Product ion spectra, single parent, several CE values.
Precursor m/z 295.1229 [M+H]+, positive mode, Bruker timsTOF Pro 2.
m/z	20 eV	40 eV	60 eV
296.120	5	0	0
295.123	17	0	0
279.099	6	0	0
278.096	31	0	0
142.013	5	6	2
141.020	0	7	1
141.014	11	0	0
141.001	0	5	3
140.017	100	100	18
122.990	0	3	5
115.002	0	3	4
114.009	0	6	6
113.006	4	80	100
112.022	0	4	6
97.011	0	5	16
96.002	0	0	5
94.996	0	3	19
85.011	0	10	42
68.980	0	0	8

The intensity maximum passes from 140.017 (C6H6NOS+) at low energy to 113.006 (C5H5OS+) at high energy.
Which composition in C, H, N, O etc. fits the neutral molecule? C13H18N4O2S
Annotated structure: CC(C)(C)Cc1nnc(NCc2cc(C(N)=O)cs2)o1
